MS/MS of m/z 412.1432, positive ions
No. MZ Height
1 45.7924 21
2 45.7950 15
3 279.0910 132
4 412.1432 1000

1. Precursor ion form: [M+H]+
2. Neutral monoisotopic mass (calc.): 411.1365
3. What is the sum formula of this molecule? C20H21N5O3S
4. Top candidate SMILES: Cc1cn2nc(C(=O)Nc3ccc4c(c3)OCCO4)cc2c(N2CCSCC2)n1
5. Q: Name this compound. N-(2,3-dihydro-1,4-benzodioxin-6-yl)-6-methyl-4-(thiomorpholin-4-yl)pyrazolo[1,5-a]pyrazine-2-carboxamide
6. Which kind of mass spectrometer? Orbitrap ID-X
7. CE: NCE 20%
